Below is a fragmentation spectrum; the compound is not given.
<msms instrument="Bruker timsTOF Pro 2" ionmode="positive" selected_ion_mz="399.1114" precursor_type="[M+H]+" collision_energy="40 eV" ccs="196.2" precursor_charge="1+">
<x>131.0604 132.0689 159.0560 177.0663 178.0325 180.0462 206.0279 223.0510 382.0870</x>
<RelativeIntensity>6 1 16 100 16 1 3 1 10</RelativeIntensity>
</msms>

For [M+H]+ the neutral molecule weighs 399.1114 - 1.0073 = 398.1041.
Taking C19H18N4O4S from the 200 candidates at 10 ppm (-1.9 ppm error, RDBE 13).
What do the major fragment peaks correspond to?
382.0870 C19H16N3O4S+, loss of ammonia (H3N)
206.0279 C10H8NO2S+, loss of C9H11N3O2
178.0325 C9H8NOS+, loss of C10H11N3O3
177.0663 C9H9N2O2+, loss of C10H10N2O2S
159.0560 C9H7N2O+, loss of C10H12N2O3S
131.0604 C8H7N2+, loss of C11H12N2O4S
Candidate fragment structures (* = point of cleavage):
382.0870 *C(=O)c1c(NC(=O)COC(=O)Cn2cnc3ccccc32)sc2c1CCC2
206.0279 *CC(=O)Nc1sc2c(c1C(*)=O)CCC2
178.0325 *CC(=O)Nc1sc2c(c1*)CCC2
177.0663 *OC(=O)Cn1cnc2ccccc21
Structure: NC(=O)c1c(NC(=O)COC(=O)Cn2cnc3ccccc32)sc2c1CCC2 (C19H18N4O4S).
